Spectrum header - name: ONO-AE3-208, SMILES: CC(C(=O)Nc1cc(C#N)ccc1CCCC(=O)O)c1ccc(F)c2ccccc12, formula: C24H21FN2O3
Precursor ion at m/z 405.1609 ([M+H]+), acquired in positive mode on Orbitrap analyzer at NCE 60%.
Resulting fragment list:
# small peaks [0-5%]
169.0762 [C11H9N2+], 171.0607 [C12H8F+], 187.0869 [C11H11N2O+]
# mid-size peaks [5-30%]
152.0620 [C12H8+], 277.0611
# big peaks [30-100%]
153.0698 [C12H9+], 173.0763 [C12H10F+]
